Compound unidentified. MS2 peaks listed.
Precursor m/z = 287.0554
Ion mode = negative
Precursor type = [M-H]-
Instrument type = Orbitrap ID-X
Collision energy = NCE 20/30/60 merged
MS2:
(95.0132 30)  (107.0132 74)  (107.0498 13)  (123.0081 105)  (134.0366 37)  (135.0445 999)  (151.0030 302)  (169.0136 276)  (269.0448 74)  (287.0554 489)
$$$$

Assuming [M-H]-, subtracting the adduct gives 287.0554 + 1.0073 = 288.0627 Da for the neutral.
With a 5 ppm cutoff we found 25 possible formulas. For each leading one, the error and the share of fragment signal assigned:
C10H13ClN4O4 +0.5 ppm, 96%
C13H14F2O3S -1.7 ppm, 100%
C15H12O6 -2.5 ppm, 100%
C8H12N6O4S -4.9 ppm, 100%
Coverage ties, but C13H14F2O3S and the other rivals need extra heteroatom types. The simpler C15H12O6 is right (-2.5 ppm; RDBE 10).
Product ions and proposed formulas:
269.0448 C15H9O5-, loss of water (H2O)
151.0030 C7H3O4-, loss of C8H8O2
135.0445 C8H7O2-, loss of C7H4O4
123.0081 C6H3O3-, loss of C9H8O3
107.0132 C6H3O2-, loss of C9H8O4
Rough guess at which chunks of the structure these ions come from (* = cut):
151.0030 *Oc1c(C(*)=O)ccc(O)c1O
135.0445 *CC(*)c1ccc(O)c(O)c1
123.0081 *Oc1c(*)ccc(O)c1O
107.0132 *c1ccc(O)c(O)c1
What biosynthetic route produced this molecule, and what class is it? Shikimates and Phenylpropanoids; Flavonoids
Final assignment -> Isookanin, C15H12O6, O=C1CC(c2ccc(O)c(O)c2)Oc2c1ccc(O)c2O
